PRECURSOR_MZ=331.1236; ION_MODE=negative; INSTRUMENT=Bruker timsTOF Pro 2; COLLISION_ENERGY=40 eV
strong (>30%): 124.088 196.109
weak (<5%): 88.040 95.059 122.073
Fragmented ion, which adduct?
[M-H]-
Mass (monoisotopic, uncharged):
332.1307
Suggest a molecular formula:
C16H20N4O2S
Formula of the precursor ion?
C16H19N4O2S-
Molecular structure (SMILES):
COCC(=O)N1CCC(Nc2nc(-c3ccccc3)ns2)CC1
